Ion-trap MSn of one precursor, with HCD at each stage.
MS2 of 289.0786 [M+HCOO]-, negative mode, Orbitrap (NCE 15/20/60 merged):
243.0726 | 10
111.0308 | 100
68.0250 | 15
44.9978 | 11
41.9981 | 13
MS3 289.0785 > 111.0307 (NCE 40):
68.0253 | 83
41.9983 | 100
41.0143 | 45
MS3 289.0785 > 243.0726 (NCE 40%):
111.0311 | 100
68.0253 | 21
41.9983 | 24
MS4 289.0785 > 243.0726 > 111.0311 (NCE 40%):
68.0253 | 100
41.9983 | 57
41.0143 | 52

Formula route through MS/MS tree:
C9H13N4O7- -(C6H10O6)-> C3H3N4O-
C9H13N4O7- -(CH2O2)-> C8H11N4O5- -(C5H8O4)-> C3H3N4O-
1. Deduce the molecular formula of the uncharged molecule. C8H12N4O5
2. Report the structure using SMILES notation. NC(=O)c1ncn(C2OC(CO)C(O)C2O)n1
3. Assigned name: ribavirin
4. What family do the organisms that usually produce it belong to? Trichocomaceae
